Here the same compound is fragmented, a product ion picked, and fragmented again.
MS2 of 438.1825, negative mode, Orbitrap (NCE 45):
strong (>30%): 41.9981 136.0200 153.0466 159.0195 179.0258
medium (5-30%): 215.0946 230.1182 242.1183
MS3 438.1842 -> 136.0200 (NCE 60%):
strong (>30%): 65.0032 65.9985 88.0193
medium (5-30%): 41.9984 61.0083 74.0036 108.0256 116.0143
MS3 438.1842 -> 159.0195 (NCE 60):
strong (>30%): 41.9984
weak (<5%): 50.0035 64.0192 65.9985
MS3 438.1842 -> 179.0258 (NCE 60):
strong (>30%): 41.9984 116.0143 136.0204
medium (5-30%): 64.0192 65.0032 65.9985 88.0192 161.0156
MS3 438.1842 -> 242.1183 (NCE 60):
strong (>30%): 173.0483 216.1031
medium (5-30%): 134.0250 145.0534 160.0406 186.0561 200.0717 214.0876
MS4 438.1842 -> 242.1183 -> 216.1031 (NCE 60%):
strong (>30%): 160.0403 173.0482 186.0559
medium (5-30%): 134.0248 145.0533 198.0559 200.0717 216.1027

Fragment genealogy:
C24H25FN3O4- -(C17H22N2O3)-> C7H3FNO-
C24H25FN3O4- -(C16H22FNO2)-> C8H3N2O2-
C24H25FN3O4- -(C16H21NO2)-> C8H4FN2O2-
C24H25FN3O4- -(C9H9FN2O2)-> C15H16NO2- -(C2H2)-> C13H14NO2-
Question: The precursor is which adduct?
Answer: [M-H]-
Question: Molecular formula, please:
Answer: C24H26FN3O4
Question: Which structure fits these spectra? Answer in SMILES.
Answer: O=C(N)c1cc(NC(=O)N2CC3(CCCC3)c3cc4c(cc3C2C)OCCO4)ccc1F
